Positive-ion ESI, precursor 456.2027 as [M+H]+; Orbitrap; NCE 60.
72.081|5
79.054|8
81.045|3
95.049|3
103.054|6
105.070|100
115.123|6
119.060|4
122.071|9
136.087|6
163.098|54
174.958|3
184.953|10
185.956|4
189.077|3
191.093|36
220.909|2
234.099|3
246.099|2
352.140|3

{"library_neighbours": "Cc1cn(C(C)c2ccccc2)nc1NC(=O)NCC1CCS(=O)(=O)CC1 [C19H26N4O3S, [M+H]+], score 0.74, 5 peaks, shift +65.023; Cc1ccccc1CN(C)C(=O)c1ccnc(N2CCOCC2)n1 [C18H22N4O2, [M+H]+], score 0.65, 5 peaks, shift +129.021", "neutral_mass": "455.1957", "formula": "C26H25N5O3", "smiles": "Cc1c(C)n2c3c(=O)n(CC(=O)c4ccccc4)c(=O)n(C)c3nc2n1C(C)c1ccccc1"}
